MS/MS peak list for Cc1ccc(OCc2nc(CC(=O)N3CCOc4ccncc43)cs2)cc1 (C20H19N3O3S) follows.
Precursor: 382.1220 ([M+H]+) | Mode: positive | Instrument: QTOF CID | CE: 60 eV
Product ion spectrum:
DOMINANT, 30-100%: 137.071 [C7H9N2O+]
INTERMEDIATE, 5-30%: 70.030 [C3H4NO+]; 95.037 [C5H5NO+]; 109.077 [C6H9N2+]; 110.006 [C5H4NS+]; 111.014 [C5H5NS+]; 135.056 [C7H7N2O+]; 137.032; 139.009 [C6H5NOS+]; 164.017 [C8H6NOS+]
MINOR, 0-5%: 94.029 [C5H4NO+]; 119.061 [C7H7N2+]
CCS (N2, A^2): 183.3
